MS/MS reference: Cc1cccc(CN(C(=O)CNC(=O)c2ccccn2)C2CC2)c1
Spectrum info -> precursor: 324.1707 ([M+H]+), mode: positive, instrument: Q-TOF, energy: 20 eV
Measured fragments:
big peaks: 105.070 [C8H9+], 135.056 [C7H7N2O+], 162.128 [C11H16N+], 163.051 [C8H7N2O2+]
mid-size peaks: 210.043, 239.118, 267.113 [C16H15N2O2+], 324.171 [C19H22N3O2+]
small peaks: 151.056, 166.017, 212.040
CCS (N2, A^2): 179.3
